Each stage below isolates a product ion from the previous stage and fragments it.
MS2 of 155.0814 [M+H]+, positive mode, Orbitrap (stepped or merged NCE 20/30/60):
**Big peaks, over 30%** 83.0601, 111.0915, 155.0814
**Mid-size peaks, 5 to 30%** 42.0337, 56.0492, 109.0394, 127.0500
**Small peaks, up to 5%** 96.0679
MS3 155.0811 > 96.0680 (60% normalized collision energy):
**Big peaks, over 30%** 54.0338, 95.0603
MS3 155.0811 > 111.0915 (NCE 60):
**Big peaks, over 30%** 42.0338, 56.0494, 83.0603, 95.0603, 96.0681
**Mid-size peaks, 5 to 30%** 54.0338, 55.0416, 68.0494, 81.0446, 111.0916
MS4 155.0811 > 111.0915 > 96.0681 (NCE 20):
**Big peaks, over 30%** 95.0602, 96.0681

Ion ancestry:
C7H11N2O2+ -(C2H3O2)-> C5H8N2+
C7H11N2O2+ -(CO2)-> C6H11N2+ -(CH3)-> C5H8N2+
- Molecular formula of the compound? C7H10N2O2
- Assigned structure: CCn1cc(C(=O)O)c(C)n1
